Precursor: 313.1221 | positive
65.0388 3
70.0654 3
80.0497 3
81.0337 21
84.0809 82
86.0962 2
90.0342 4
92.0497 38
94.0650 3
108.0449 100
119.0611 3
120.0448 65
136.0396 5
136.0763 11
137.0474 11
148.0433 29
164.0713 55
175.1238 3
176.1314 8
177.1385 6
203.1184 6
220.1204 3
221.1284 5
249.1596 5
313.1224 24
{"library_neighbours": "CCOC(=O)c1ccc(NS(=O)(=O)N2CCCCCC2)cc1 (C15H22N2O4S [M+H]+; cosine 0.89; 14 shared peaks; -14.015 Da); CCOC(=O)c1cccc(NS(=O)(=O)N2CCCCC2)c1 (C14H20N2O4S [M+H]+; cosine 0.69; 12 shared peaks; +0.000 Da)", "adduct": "[M+H]+", "neutral_mass": "312.1144", "formula": "C14H20N2O4S", "smiles": "c1(NS(=O)(=O)N2CCCCC2)ccc(C(=O)OCC)cc1", "instrument": "Bruker timsTOF Pro 2", "collision_energy": "stepped 20/40/60 eV", "ccs": "173.9"}
